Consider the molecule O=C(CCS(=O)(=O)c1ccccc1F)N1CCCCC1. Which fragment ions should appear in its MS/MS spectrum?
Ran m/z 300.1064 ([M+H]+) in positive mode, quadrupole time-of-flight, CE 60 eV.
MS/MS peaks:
**strong, over 30%** 84.0812 / 86.0969 / 115.0021 / 140.1078 / 142.9971
**medium, 5 to 30%** 69.0703 / 71.0295 / 94.9955 / 95.0298 / 112.0764 / 112.1128
**weak, up to 5%** 68.9794 / 70.0651 / 75.0234 / 99.0254 / 116.9978
